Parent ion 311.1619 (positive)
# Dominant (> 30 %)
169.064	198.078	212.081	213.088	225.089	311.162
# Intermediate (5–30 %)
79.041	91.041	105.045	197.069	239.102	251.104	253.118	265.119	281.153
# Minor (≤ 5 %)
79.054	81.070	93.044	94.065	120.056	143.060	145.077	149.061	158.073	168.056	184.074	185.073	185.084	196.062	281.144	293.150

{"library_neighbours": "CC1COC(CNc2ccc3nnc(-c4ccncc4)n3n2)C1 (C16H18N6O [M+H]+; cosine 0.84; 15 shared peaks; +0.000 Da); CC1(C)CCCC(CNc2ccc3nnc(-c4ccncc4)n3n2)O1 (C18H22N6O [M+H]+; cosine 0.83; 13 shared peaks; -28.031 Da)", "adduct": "[M+H]+", "neutral_mass": "310.1542", "formula": "C16H18N6O", "fragments": "281.153 C15H17N6+, 265.119 C14H13N6+, 253.118 C13H13N6+, 251.104 C13H11N6+, 225.089 C11H9N6+, 213.088 C10H9N6+, 198.078 C10H8N5+, 79.041 C5H5N+", "smiles": "OCC(CNc1ccc2nnc(-c3ccncc3)n2n1)C1CC1", "instrument": "Bruker timsTOF Pro 2", "collision_energy": "40 eV", "ccs": "176.9"}
